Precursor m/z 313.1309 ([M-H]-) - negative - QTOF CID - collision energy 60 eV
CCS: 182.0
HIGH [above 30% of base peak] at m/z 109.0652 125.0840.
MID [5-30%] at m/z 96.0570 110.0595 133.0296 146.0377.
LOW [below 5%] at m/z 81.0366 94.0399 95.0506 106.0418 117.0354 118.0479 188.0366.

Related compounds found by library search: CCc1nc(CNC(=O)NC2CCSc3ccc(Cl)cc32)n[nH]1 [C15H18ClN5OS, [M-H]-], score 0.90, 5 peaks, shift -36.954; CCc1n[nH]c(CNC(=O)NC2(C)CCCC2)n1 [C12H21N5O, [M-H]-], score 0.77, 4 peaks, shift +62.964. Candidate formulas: C16H18N4O3 (+0.9 ppm), C10H24Cl2N6O (-2.2 ppm), C14H23N2O4P (-4.4 ppm), C11H18F4N4O2 (+5.1 ppm), C12H26O7S (-5.6 ppm); 40 CHNOPSFCl formulas within 10 ppm. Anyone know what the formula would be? C16H18N4O3. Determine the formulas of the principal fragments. 133.0296 C8H5O2-, 125.0840 C5H9N4-, 96.0570 C4H6N3-. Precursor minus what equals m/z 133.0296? C8H12N4O. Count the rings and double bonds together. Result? 10. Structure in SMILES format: C(C)c1nc(CNC(=O)Cc2coc3cc(OC)ccc23)n[nH]1.
